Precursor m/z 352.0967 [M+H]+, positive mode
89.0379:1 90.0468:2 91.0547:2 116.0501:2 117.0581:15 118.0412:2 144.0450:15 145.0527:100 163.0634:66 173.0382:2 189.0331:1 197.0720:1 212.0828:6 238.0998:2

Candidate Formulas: C15H23ClFNOS2 (+0.2 ppm), C15H17N3O5S (+1.5 ppm), C10H12F3N7O4 (-2.5 ppm), C10H21ClF2N3O4P (-9.1 ppm); 102 CHNOPSFCl formulas within 10 ppm
Formula: C15H17N3O5S
Smiles: COCCn1cc(S(=O)(=O)N2CCc3cccc(C(=O)O)c32)cn1
Instrument: Bruker timsTOF Pro 2
Collision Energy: 40 eV
Ccs: 166.5
